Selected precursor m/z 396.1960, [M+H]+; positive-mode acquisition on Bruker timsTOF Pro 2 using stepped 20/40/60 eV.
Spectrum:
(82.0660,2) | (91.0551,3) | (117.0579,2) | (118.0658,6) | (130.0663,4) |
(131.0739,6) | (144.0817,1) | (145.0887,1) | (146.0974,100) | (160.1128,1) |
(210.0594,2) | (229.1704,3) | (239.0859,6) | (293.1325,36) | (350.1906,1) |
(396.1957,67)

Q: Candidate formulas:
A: C13H28F3N3O7 (+2.0 ppm), C19H29N3O4S (+2.1 ppm), C16H27F2N3O6 (+4.9 ppm), C19H32ClF2NOS (+6.6 ppm); 76 CHNOPSFCl formulas within 10 ppm
Q: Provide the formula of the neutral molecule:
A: C19H29N3O4S
Q: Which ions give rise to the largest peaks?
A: 293.1325 C15H21N2O2S+, 146.0974 C10H12N+, 131.0739 C9H9N+, 130.0663 C9H8N+, 118.0658 C8H8N+
Q: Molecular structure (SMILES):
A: C(C)N(CC(=O)O)C1CCN(S(=O)(=O)c2ccc3c(c2)N(C)CCC3)CC1
